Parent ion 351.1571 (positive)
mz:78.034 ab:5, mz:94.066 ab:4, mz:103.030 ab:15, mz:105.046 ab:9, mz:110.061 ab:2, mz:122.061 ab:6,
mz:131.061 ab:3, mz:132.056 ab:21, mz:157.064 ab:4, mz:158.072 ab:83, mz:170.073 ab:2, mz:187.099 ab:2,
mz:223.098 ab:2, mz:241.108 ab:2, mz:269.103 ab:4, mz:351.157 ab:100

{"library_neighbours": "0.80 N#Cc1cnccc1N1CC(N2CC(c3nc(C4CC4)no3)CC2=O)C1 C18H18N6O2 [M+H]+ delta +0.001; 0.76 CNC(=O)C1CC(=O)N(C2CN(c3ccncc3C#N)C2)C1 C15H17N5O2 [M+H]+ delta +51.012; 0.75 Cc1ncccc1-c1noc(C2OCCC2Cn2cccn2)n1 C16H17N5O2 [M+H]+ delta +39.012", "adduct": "[M+H]+", "candidate_formulas": "C18H18N6O2 (+2.0 ppm), C17H25F3O2S (-8.3 ppm), C10H25F2N4O5P (-9.3 ppm), C18H23FN2O2S (+9.7 ppm); 73 CHNOPSFCl formulas within 10 ppm", "formula": "C18H18N6O2", "fragments": "158.072 C9H8N3+, 132.056 C7H6N3+, 103.030 C6H3N2+", "rdbe": "13", "smiles": "N#Cc1cccnc1N1CC(N2CC(c3nc(C4CC4)no3)CC2=O)C1", "instrument": "Bruker timsTOF Pro 2", "collision_energy": "20/40/60 eV combined", "ccs": "177.0"}
